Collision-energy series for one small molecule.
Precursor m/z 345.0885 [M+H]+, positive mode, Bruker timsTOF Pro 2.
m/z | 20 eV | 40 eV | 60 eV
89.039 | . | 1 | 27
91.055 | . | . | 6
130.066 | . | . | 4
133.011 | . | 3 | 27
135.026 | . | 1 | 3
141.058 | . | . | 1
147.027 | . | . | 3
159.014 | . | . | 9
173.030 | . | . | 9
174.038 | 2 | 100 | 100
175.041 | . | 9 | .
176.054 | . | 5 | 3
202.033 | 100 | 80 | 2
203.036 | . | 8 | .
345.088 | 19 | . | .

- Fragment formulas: 174.038 C10H8NS+; 89.039 C7H5+
- Provide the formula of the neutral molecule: C15H15F3N2O2S
- Give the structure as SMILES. Cc1nc(-c2cccc(C(=O)NCCC(O)C(F)(F)F)c2)cs1
- State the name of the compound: 3-(2-methyl-1,3-thiazol-4-yl)-N-(4,4,4-trifluoro-3-hydroxybutyl)benzamide
